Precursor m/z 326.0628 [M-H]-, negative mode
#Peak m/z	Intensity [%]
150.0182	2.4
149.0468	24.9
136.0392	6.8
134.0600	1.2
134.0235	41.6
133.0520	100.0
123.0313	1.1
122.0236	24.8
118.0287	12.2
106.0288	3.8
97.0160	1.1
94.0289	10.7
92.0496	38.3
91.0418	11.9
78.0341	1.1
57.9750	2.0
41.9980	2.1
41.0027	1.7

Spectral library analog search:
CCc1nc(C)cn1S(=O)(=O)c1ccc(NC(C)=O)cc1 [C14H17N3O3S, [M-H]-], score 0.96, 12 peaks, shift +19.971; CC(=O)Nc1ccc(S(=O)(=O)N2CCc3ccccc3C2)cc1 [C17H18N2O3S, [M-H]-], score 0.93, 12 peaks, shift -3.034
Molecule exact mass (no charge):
327.0711
What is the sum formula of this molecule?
C13H17N3O3S2
Which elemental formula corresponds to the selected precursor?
C13H16N3O3S2-
Structurally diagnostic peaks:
41.9980 = cyanate
Structural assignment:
CCSC1=NCCN1S(=O)(=O)c1ccc(NC(C)=O)cc1
Instrument:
Orbitrap ID-X
Energy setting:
60% (normalized)
